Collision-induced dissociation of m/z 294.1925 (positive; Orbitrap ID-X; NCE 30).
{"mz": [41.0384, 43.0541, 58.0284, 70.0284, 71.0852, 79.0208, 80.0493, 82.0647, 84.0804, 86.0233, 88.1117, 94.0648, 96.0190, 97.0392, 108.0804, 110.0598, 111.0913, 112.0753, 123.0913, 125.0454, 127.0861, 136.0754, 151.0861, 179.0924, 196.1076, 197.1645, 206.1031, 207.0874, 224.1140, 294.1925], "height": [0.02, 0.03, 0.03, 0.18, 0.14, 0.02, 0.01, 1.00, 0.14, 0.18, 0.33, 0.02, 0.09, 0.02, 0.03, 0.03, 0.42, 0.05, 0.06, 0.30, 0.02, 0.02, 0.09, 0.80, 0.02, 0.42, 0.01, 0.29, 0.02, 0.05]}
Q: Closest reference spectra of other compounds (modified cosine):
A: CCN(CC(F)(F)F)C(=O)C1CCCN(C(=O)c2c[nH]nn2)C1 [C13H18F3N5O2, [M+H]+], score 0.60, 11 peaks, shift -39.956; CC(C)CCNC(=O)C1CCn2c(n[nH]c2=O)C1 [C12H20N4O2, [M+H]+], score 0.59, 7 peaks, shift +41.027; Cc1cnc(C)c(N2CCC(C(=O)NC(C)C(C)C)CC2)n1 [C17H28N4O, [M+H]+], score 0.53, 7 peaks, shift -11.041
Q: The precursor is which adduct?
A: [M+H]+
Q: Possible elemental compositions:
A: C14H23N5O2 (+0.2 ppm), C11H24FN5O3 (-3.7 ppm), C13H27NO6 (+4.7 ppm); 5 CHNOPSFCl formulas within 5 ppm
Q: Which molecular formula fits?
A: C14H23N5O2
Q: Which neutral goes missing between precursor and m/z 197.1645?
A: C3H3N3O
Q: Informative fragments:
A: 84.0804 = tetrahydropyridinium (piperidine type)
Q: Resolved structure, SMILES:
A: CC(C)C(C)NC(=O)C1CCN(C(=O)c2cn[nH]n2)CC1
